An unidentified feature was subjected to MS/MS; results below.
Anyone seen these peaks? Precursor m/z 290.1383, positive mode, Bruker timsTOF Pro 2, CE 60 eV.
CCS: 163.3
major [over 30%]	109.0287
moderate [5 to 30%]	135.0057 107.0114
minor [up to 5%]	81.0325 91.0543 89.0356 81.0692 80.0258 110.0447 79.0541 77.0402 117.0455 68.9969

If [M+H-NH3]+ is correct, the neutral compound is 290.1383 + 16.0193 = 306.1576 Da.
Accurate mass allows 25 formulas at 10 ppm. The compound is C16H22N2O4 (-1.3 ppm, 7 rings plus double bonds).
The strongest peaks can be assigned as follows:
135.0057 C7H3O3+, loss of C9H17NO
109.0287 C6H5O2+, loss of C10H15NO2
107.0114 C6H3O2+, loss of C10H17NO2
91.0543 C7H7+, loss of C9H13NO4
81.0325 C5H5O+, loss of C11H15NO3
Verdict: NC(=O)Cc1occc1C(=O)N1CCOCC(C2CCC2)C1 (formula C16H22N2O4).
